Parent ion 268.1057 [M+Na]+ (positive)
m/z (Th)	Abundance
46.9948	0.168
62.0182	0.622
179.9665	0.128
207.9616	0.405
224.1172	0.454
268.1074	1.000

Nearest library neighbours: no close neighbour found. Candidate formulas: C13H15N3O2 (+0.2 ppm), C5H17ClFN7O (-1.0 ppm), C8H18F3N3S (-3.6 ppm), C8H16ClN7 (+3.7 ppm), C10H16FN3O3 (-4.4 ppm); 6 CHNOPSFCl formulas within 5 ppm. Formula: C13H15N3O2. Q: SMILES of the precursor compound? Cc1ccc(-n2nnc(C(=O)O)c2C(C)C)cc1. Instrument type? Orbitrap ID-X. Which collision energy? NCE 20/30/60 merged.
